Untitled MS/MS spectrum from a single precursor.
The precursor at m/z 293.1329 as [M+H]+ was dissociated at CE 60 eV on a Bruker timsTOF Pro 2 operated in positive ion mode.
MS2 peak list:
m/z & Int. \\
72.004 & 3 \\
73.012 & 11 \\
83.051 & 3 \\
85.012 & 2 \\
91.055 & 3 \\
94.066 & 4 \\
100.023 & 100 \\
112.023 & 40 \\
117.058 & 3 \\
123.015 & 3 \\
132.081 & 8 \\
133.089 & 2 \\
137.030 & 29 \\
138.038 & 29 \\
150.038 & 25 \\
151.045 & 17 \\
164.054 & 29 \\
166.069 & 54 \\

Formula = C15H20N2O2S
Rdbe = 7
Groups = amide; thiazole
Smiles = Cc1csc(C2(NC(=O)C34COCC3C4)CCCC2)n1
